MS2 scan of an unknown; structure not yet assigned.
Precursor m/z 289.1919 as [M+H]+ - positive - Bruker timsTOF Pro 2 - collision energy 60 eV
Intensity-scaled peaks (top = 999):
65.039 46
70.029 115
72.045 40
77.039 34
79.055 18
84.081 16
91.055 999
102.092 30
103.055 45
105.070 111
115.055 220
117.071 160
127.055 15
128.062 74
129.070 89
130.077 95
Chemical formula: C17H24N2O2. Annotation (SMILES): CC1COCCN1C(=O)NC(Cc1ccccc1)C1CC1. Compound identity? N-(1-cyclopropyl-2-phenylethyl)-3-methylmorpholine-4-carboxamide.
